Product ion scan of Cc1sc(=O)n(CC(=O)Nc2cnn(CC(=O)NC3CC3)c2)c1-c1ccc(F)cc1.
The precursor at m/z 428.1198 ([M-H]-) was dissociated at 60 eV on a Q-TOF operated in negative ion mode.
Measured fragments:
strong (>30%): 107.013 160.056 188.052 199.067 206.032 208.024 [C10H7FNOS-]
medium (5-30%): 108.020 [C4H2N3O-] 221.057 [C11H10FN2S-]
